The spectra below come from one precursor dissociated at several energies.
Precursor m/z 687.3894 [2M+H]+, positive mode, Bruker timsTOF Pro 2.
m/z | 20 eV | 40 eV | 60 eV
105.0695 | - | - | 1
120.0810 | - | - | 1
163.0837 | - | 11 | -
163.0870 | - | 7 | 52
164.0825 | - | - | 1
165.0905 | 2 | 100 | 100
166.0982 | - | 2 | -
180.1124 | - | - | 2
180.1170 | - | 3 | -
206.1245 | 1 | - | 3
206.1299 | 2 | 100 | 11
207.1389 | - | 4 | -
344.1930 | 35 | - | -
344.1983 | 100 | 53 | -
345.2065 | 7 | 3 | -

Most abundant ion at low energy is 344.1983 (C19H26N3O3+); at high energy it is 165.0905 (C10H13O2+).
Formula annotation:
C19H25N3O3
What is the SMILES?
COc1ccc(C(C)NC(=O)NCCc2ccc(C)nc2)c(OC)c1
